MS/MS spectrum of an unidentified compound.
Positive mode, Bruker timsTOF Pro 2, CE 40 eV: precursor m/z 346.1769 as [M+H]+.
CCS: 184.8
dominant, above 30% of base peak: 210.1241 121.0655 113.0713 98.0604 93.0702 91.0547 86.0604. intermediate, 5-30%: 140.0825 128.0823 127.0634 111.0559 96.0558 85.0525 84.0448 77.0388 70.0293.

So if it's [M+H]+, the molecule itself is 346.1769 - 1.0073 = 345.1696 Da.
A 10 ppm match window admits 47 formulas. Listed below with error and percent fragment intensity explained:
C11H23N9O2S +0.2 ppm, 100%
C15H24FN3O5 -1.1 ppm, 100%
C18H23N3O4 +2.2 ppm, 100%
Result: C18H23N3O4 (+2.2 ppm, RDBE 9). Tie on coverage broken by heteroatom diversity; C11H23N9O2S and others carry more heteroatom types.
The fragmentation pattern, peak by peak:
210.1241 C10H16N3O2+, loss of C8H8O2
140.0825 C6H10N3O+, loss of C12H14O3
127.0634 C6H9NO2+, loss of C12H15N2O2
121.0655 C8H9O+, loss of C10H15N3O3
113.0713 C5H9N2O+, loss of C13H15NO3
98.0604 C5H8NO+, loss of C13H16N2O3
93.0702 C7H9+, loss of C11H15N3O4
91.0547 C7H7+, loss of C11H17N3O4
86.0604 C4H8NO+, loss of C14H16N2O3
Candidate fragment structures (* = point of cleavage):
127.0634 *CC(=O)N1CCOC(*)C1
121.0655 *COc1ccc(C)cc1
113.0713 *c1noc(C(C)C)n1
93.0702 *c1ccc(C)cc1
Hit: 2-(4-methylphenoxy)-1-{2-[5-(propan-2-yl)-1,2,4-oxadiazol-3-yl]morpholin-4-yl}ethan-1-one, C18H23N3O4, Cc1ccc(OCC(=O)N2CCOC(c3noc(C(C)C)n3)C2)cc1
